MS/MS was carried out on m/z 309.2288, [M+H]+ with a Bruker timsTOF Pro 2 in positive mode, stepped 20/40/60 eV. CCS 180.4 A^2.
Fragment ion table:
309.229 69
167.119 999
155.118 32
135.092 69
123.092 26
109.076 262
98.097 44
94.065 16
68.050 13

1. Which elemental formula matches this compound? C16H28N4O2
2. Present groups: amide, methoxy, tertiary amine, pyrrolidine, pyrazole
3. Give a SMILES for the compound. COCCn1nc(C)c(CNC(=O)CN2CCC(C)C2)c1C
4. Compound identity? N-{[1-(2-methoxyethyl)-3,5-dimethyl-1H-pyrazol-4-yl]methyl}-2-(3-methylpyrrolidin-1-yl)acetamide
